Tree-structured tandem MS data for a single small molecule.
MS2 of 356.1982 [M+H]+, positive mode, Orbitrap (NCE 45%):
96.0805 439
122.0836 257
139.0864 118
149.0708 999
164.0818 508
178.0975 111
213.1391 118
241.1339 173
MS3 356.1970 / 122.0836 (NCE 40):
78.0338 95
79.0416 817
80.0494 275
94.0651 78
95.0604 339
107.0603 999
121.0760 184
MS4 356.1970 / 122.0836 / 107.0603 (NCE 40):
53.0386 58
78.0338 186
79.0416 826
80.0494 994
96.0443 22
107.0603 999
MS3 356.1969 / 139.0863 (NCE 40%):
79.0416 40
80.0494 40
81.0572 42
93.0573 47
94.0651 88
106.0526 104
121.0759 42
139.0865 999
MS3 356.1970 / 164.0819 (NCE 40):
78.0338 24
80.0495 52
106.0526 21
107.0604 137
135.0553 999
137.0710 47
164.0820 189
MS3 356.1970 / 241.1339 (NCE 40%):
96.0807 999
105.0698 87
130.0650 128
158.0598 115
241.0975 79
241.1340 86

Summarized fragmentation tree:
C20H26N3O3+, minus C13H16NO3 gives C7H10N2+, minus CH3 gives C6H7N2+
C20H26N3O3+, minus C12H16O2 gives C8H10N3O+
C20H26N3O3+, minus C5H9NO2 gives C15H17N2O+
Identify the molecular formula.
C20H25N3O3
Resolved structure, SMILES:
COCC1(CNC(=O)c2cnccc2N(C)C)OCCc2ccccc21
